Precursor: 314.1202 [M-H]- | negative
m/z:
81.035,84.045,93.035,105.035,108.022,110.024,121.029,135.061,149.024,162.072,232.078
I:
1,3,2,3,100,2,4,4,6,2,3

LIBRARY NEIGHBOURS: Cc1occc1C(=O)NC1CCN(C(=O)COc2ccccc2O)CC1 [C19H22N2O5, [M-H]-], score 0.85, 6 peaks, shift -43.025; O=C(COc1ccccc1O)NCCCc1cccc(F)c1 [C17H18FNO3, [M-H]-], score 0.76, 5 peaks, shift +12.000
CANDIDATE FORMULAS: C18H18FNO3 (+1.3 ppm), C11H26NO5PS (+1.7 ppm), C16H20F3NS (+2.0 ppm); 43 CHNOPSFCl formulas within 10 ppm
FORMULA: C18H18FNO3
SMILES: O=C(COc1ccccc1O)N1CCC(c2ccc(F)cc2)C1
INSTRUMENT: Bruker timsTOF Pro 2
COLLISION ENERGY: 40 eV
CCS: 174.1
